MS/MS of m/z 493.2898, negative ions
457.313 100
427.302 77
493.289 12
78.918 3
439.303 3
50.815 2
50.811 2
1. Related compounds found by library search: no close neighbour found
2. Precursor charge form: [M+Cl]-
3. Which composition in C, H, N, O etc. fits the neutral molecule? C21H42N6O5
4. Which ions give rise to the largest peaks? 457.313 C21H41N6O5-; 427.302 C20H39N6O4-
5. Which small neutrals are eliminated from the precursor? ClH (hydrogen chloride) to 457.313
6. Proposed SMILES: CC(C)CC(N)C(=O)NC(CO)C(=O)NC(CCCCN)C(=O)NC(CC(C)C)C(N)=O
7. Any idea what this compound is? LSKL, Inhibitor of Thrombospondin (TSP-1)
8. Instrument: Orbitrap ID-X
9. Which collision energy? NCE 20
